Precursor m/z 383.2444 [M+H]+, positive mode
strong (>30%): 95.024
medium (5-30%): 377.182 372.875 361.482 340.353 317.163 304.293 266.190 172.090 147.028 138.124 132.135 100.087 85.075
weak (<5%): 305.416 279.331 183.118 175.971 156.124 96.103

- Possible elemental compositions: C14H32ClFN8O (-0.1 ppm), C22H30N4O2 (+0.6 ppm), C16H35ClN4O4 (+6.4 ppm), C14H31FN6O5 (+8.2 ppm), C12H34N10S2 (-10.0 ppm); 43 CHNOPSFCl formulas within 10 ppm
- Empirical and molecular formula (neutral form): C22H30N4O2
- Annotated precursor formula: C22H31N4O2+
- What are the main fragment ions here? 156.124 C8H16N2O+, 95.024 C4H3N2O+
- Which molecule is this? 1-tert-butyl-N-[1-oxo-3-phenyl-1-(piperidin-1-yl)propan-2-yl]-1H-pyrazole-5-carboxamide
- Enter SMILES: CC(C)(C)n1nccc1C(=O)NC(Cc1ccccc1)C(=O)N1CCCCC1
- Instrument: Bruker timsTOF Pro 2
- Collision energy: stepped 20/40/60 eV
- CCS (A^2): 286.6
